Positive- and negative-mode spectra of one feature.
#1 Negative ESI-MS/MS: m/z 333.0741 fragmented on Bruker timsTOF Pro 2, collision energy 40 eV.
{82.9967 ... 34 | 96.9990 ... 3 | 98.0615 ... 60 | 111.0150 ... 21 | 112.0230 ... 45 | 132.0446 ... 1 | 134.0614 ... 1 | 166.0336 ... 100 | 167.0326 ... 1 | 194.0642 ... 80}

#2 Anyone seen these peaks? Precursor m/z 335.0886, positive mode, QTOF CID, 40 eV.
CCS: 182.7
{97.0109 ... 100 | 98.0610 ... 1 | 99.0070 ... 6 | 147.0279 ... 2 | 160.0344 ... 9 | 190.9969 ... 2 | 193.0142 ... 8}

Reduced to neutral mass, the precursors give 334.0814 from 333.0741 as [M-H]-, 334.0813 from 335.0886 as [M+H]+.
Q: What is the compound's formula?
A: C16H18N2O2S2
Q: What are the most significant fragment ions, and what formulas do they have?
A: from the [M-H]- precursor, 194.0642 C10H12NOS-; 166.0336 C8H8NOS-; 112.0230 C5H6NS-; 98.0615 C5H8NO-; 82.9967 C4H3S-
Q: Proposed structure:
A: O=C(NCc1ccsc1)C1(C(=O)NCc2ccsc2)CCC1
